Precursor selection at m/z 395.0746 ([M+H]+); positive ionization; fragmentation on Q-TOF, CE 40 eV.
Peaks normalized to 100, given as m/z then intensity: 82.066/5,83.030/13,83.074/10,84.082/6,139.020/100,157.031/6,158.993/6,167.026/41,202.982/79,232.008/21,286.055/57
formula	C14H19FN2O6S2
smiles	CN(C)S(=O)(=O)C1CCCN(S(=O)(=O)c2cc(F)cc(C(=O)O)c2)C1
